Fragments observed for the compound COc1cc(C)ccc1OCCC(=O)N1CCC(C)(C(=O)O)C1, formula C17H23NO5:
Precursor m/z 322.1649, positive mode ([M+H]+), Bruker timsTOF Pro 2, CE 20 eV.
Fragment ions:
<pre>
322.1648   999
276.1599   23
193.0866   83
184.0978   878
156.0662   25
130.0869   327
128.0718   46
112.0762   36
84.0811   35
</pre>
